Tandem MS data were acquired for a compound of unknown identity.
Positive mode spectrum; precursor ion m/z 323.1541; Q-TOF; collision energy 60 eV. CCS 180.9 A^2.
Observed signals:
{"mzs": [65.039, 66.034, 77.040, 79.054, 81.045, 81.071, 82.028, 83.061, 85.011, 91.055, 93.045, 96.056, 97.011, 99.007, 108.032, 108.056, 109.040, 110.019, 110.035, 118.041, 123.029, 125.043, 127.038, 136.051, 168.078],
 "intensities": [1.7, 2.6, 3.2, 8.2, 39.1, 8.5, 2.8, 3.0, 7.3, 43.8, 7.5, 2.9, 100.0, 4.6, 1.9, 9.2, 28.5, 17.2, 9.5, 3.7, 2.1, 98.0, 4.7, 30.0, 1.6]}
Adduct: [M+H]+
Formula: C15H22N4O2S
Smiles: COCCn1cc(NC(=O)N(C)C(C)c2ccc(C)s2)cn1
